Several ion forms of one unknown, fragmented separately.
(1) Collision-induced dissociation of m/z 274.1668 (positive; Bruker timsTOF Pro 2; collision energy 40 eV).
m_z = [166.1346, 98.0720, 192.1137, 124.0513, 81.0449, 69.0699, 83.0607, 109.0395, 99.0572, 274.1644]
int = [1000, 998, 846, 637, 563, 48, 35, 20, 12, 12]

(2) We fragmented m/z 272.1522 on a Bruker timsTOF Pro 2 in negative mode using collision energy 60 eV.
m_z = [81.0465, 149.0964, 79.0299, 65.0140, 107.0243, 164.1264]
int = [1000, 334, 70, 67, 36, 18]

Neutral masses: 273.1595 from 274.1668 as [M+H]+, 273.1595 from 272.1522 as [M-H]-.
- Empirical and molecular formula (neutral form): C14H19N5O
- Fragmentation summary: from the [M+H]+ precursor, 192.1137 C10H14N3O+; 166.1346 C9H16N3+; 124.0513 C5H6N3O+; 98.0720 C4H8N3+; 81.0449 C4H5N2+
- Resolved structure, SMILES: Cn1nc(C2CCCC2)cc1NC(=O)Cc1ccn[nH]1
